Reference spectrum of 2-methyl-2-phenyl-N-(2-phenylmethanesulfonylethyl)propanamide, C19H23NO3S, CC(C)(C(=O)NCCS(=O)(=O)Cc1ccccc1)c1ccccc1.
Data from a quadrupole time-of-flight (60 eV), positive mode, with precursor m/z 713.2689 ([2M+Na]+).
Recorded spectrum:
[
368.1292/100 "C19H23NNaO3S+"
190.1234/13 "C12H16NO+"
212.1049/9 "C12H15NNaO+"
]
